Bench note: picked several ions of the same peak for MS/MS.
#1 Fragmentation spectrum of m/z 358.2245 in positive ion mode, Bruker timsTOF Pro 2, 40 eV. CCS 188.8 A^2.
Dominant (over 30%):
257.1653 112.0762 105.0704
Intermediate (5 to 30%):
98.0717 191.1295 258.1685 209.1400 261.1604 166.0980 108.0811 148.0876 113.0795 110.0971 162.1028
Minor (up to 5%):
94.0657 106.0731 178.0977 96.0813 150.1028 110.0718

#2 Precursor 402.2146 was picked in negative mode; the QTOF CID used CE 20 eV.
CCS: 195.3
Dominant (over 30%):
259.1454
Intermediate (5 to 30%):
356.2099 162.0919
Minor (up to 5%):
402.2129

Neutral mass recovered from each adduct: 357.2172 from 358.2245 as [M+H]+, 357.2164 from 402.2146 as [M+HCOO]-.
{"formula": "C19H27N5O2", "fragments": "from the [M+HCOO]- precursor, 356.2099 C19H26N5O2-, 259.1454 C15H19N2O2-, 162.0919 C10H12NO-", "smiles": "OC1(Cc2nncn2C)CCCN(CC(=O)NCc2ccccc2C)C1"}
